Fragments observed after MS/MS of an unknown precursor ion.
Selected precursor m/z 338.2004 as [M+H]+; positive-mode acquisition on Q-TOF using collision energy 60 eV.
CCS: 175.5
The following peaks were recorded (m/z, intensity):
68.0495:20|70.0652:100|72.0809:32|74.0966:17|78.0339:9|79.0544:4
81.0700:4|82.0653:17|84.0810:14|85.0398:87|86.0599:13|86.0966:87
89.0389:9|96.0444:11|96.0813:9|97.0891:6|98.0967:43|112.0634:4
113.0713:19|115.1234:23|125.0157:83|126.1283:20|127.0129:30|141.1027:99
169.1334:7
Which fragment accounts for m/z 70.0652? C4H8N+. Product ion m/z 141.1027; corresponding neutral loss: C11H16ClN. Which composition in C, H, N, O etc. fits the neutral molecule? C18H28ClN3O. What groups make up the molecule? tertiary amine, urea, benzene ring, pyrrolidine, aryl chloride. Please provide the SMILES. CCN(CC)C1CCN(C(=O)NCCCc2cccc(Cl)c2)C1.
